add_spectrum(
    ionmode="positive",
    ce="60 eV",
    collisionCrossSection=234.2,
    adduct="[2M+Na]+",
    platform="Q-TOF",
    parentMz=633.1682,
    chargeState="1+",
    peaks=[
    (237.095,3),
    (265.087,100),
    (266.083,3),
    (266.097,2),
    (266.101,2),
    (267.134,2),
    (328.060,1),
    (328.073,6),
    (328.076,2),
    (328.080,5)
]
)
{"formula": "C16H16FNO2S", "rdbe": "9"}
